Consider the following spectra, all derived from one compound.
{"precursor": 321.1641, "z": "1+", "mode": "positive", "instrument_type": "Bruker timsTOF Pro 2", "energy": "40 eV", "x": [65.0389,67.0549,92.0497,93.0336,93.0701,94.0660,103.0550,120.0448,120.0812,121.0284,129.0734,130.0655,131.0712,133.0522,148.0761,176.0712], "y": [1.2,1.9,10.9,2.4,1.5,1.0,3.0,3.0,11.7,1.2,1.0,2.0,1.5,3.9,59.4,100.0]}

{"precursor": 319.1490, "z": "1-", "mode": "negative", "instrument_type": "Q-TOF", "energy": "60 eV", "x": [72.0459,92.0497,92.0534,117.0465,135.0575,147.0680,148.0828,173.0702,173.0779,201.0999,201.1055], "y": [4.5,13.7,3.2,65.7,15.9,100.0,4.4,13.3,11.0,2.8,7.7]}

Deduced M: 320.1568 from 321.1641 as [M+H]+; 320.1563 from 319.1490 as [M-H]-.
1. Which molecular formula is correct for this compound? C17H24N2O2S
2. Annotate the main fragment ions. from the [M+H]+ precursor, 176.0712 C10H10NO2+, 148.0761 C9H10NO+, 133.0522 C8H7NO+, 120.0812 C8H10N+, 92.0497 C6H6N+
3. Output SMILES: CCSC1CCCC1NC(=O)c1cccc(NC(=O)CC)c1
